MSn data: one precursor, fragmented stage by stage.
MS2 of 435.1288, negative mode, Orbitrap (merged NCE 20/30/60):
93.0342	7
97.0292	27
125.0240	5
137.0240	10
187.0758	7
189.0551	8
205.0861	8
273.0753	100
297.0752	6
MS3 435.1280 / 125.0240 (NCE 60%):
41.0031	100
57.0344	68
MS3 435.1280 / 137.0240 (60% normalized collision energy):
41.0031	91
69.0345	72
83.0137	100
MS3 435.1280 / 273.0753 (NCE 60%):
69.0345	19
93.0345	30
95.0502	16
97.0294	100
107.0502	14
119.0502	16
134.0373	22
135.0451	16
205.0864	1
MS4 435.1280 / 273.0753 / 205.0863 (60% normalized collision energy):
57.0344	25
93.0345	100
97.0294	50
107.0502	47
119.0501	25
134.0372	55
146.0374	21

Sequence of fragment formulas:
C21H23O10-, minus C15H18O7 gives C6H5O3-
C21H23O10-, minus C14H18O7 gives C7H5O3-
C21H23O10-, minus C6H10O5 gives C15H13O5-
What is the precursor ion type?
[M-H]-
Which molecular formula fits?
C21H24O10
Any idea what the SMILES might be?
OCC1OC(Oc2cc(O)c3c(c2)OC(c2ccc(O)cc2)C(O)C3)C(O)C(O)C1O
